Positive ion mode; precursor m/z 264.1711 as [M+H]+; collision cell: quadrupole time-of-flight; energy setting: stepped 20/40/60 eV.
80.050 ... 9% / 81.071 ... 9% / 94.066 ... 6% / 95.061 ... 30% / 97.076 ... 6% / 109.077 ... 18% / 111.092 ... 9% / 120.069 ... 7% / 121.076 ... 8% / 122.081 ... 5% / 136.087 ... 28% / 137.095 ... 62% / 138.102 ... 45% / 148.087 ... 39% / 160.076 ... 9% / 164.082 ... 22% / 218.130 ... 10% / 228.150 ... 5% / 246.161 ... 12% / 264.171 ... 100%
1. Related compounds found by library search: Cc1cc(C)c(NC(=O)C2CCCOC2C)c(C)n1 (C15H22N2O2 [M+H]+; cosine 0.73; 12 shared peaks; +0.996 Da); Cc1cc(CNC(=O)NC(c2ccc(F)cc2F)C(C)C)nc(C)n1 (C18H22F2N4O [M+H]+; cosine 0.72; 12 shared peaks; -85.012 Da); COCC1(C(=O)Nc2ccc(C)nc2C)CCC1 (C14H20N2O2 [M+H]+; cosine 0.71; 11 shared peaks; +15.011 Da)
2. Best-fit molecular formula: C14H21N3O2
3. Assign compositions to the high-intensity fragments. 246.161 C14H20N3O+; 218.130 C12H16N3O+; 164.082 C8H10N3O+; 148.087 C8H10N3+; 138.102 C7H12N3+; 136.087 C7H10N3+; 109.077 C6H9N2+; 95.061 C5H7N2+
4. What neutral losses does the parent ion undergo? H2O (water) to 246.161
5. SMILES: Cc1cc(CNC(=O)C(C)(O)C2CCC2)nc(C)n1
